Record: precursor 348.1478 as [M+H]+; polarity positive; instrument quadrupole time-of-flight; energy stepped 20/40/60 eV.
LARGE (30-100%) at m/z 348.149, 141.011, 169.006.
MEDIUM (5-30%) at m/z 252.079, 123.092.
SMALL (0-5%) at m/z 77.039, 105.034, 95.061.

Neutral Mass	347.1401
Fragments	252.079 C13H15ClNO2+; 169.006 C8H6ClO2+; 141.011 C7H6ClO+; 123.092 C7H11N2+; 77.039 C6H5+
Formula	C18H22ClN3O2
Rdbe	9
Smiles	c1cc(C(=O)O)c(Cl)cc1CN1CCC(c2cnn(CC)c2)CC1
